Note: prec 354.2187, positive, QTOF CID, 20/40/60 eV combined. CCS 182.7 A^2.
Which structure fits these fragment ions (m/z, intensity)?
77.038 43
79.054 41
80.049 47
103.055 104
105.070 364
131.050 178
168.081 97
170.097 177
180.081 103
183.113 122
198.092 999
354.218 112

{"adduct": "[M+H]+", "formula": "C21H27N3O2", "smiles": "CC(=O)NCC1CCN(C(=O)c2cccn2CCc2ccccc2)CC1"}
